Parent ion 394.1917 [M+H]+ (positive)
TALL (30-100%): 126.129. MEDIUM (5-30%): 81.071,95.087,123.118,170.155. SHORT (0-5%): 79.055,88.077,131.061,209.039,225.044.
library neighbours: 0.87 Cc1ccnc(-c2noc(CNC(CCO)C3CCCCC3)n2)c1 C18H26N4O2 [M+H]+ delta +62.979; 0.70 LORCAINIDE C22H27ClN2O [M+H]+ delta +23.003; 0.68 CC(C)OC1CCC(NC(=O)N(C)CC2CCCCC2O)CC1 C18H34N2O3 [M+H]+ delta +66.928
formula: C18H27N5O3S
groups: sulfone, alcohol, secondary amine, benzene ring
smiles: c1cc(-n2nnnc2CNC(CCO)C2CCCCC2)ccc1S(C)(=O)=O
name: 3-cyclohexyl-3-({[1-(4-methanesulfonylphenyl)-1H-1,2,3,4-tetrazol-5-yl]methyl}amino)propan-1-ol
instrument: Bruker timsTOF Pro 2
collision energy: 40 eV
ccs: 203.6
